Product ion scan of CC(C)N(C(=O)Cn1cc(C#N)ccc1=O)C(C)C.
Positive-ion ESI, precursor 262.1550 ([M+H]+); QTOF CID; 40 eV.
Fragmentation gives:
(105.0454,100) = C6H5N2+, (133.0403,49) = C7H5N2O+, (161.0352,10) = C8H5N2O2+, (103.0297,8) = C6H3N2+, (78.0346,4) = C5H4N+.
